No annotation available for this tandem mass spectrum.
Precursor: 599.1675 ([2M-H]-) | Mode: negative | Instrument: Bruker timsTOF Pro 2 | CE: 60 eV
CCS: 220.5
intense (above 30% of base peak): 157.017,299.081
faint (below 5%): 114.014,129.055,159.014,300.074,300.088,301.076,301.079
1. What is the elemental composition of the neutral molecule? C13H17ClN2O4
2. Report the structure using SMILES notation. Cn1cc(Cl)cc1C(=O)NCC1(C(=O)O)CCOCC1
